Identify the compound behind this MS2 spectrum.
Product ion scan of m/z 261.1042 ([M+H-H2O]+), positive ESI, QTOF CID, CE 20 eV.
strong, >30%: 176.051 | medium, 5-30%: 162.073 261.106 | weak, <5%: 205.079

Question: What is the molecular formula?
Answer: C14H15FN2O3
Question: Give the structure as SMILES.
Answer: Cc1cc(F)cc2[nH]c(C(=O)NCC(C)C(=O)O)cc12
Question: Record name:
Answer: 3-[(6-fluoro-4-methyl-1H-indol-2-yl)formamido]-2-methylpropanoic acid
